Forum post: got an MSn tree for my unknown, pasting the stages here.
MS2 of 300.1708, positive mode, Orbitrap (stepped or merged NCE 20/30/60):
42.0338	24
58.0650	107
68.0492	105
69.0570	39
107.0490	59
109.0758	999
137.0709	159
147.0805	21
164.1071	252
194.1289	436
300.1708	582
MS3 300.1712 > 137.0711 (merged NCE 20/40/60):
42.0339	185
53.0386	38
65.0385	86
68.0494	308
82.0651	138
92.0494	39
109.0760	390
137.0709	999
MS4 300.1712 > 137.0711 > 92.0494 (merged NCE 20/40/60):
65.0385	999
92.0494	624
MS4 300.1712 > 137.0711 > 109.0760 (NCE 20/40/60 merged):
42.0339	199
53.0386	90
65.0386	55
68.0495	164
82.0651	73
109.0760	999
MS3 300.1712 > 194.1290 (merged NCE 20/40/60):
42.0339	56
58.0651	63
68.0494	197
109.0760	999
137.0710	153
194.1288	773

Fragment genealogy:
C17H22N3O2+ -(C10H13NO)-> C7H9N2O+ -(CH3NO)-> C6H6N+
C17H22N3O2+ -(C10H13NO)-> C7H9N2O+ -(CO)-> C6H9N2+
C17H22N3O2+ -(C7H6O)-> C10H16N3O+
adduct: [M+H]+
formula: C17H21N3O2
smiles: Cc1n[nH]c(C)c1CC(=O)N1Cc2ccccc2OC(C)C1
